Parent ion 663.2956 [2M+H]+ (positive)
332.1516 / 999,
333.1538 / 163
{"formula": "C19H17N5O", "instrument": "Bruker timsTOF Pro 2", "collision_energy": "20 eV", "ccs": "251.4"}
